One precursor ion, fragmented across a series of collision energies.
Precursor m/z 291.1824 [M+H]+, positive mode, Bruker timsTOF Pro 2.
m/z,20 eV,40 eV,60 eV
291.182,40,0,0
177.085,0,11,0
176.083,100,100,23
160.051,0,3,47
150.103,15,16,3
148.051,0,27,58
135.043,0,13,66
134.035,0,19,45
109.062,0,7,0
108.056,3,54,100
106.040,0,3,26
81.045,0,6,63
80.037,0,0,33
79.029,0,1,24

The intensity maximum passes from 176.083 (C9H10N3O+) at low energy to 108.056 (C5H6N3+) at high energy.
{"fragments": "176.083 C9H10N3O+; 160.051 C8H6N3O+; 150.103 C8H12N3+; 148.051 C7H6N3O+; 134.035 C6H4N3O+; 108.056 C5H6N3+; 106.040 C5H4N3+; 81.045 C4H5N2+", "formula": "C15H22N4O2", "smiles": "CCOC1CC(NC(=O)Nc2cnc(CC3CC3)nc2)C1", "name": "1-[2-(cyclopropylmethyl)pyrimidin-5-yl]-3-[(1r,3r)-3-ethoxycyclobutyl]urea"}
